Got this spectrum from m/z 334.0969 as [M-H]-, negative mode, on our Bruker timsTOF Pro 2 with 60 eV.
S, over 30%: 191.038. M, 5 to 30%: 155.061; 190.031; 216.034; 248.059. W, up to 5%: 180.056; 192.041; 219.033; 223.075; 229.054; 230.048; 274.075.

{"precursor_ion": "C16H17ClN3O3-", "fragments": "248.059 C12H11ClN3O-; 219.033 C11H8ClN2O-; 216.034 C11H7ClN3-; 191.038 C10H8ClN2-; 155.061 C10H7N2-", "formula": "C16H18ClN3O3", "rdbe": "9", "groups": "amide; alcohol; benzene ring; imidazole; aryl chloride", "smiles": "Cc1[nH]c(-c2cccc(Cl)c2)nc1C(=O)N(C)C1COCC1O"}
